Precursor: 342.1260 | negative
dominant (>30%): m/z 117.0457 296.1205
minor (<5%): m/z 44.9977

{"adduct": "[M+HCOO]-", "neutral_mass": "297.1277", "formula": "C17H16FN3O", "smiles": "CC(Cn1ncc2ccccc21)C(=O)Nc1ccc(F)cc1", "instrument": "Orbitrap ID-X, MSn scans merged into one pseudo-MS2", "collision_energy": "merged NCE 15/20/40/60"}
